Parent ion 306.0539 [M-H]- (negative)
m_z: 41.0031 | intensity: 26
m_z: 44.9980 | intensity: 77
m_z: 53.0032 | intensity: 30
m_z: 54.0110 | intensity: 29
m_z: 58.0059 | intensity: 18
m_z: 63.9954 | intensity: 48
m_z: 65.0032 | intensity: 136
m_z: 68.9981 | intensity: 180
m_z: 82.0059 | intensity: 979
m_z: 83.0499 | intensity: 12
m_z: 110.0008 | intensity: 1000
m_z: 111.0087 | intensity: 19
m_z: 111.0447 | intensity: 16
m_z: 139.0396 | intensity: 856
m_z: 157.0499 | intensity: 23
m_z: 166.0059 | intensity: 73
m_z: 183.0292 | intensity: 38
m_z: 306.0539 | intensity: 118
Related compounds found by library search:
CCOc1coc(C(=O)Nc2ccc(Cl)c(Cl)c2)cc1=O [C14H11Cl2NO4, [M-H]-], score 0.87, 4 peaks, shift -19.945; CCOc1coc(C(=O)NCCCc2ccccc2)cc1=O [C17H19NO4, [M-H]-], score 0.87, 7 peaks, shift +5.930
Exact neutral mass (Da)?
307.0611
Which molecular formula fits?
C15H14ClNO4
Any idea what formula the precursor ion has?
C15H13ClNO4-
Structural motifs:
amide; benzene ring; aryl chloride
SMILES:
CCOc1coc(C(=O)NCc2ccccc2Cl)cc1=O
Instrument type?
Orbitrap ID-X, MSn scans merged into one pseudo-MS2
Collision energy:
NCE 20/30/40/60 merged
